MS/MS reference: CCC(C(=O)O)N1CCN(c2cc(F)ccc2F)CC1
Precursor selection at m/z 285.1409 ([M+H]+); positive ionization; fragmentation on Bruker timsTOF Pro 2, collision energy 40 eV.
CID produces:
n	mz	int	assignment
1	156.062	100	C8H8F2N+
2	239.137	42	C13H17F2N2+
3	168.063	41	C9H8F2N+
4	196.082	39	C10H10F2N2+
5	140.031	36	C7H4F2N+
6	98.097	26	C6H12N+
7	84.082	9	C5H10N+
8	109.045	6
9	210.097	3	C11H12F2N2+
10	136.056	3	C8H7FN+
11	195.073	2	C10H9F2N2+
12	182.079	2	C10H10F2N+
13	181.058	2	C9H7F2N2+
14	135.048	2	C8H6FN+
15	180.063	2	C10H8F2N+
